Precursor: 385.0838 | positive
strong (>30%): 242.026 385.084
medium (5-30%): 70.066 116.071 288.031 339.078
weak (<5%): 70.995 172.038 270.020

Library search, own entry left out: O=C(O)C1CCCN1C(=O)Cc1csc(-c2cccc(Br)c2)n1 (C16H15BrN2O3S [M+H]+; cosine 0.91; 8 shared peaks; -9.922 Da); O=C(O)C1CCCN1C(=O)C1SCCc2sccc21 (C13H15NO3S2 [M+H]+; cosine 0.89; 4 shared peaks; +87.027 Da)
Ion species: [M+H]+
MolecularFormula: C17H15F3N2O3S
Fragment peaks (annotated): 339.078 C16H14F3N2OS+; 270.020 C12H7F3NOS+; 116.071 C5H10NO2+; 70.066 C4H8N+
Do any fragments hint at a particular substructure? 70.066 = pyrrolinium (proline/pyrrolidine immonium)
Annotated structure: O=C(O)C1CCCN1C(=O)Cc1csc(-c2cccc(C(F)(F)F)c2)n1
What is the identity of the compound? (2R)-1-(2-{2-[3-(trifluoromethyl)phenyl]-1,3-thiazol-4-yl}acetyl)pyrrolidine-2-carboxylic acid
Which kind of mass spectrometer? Bruker timsTOF Pro 2
Which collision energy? stepped 20/40/60 eV
CCS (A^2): 183.8
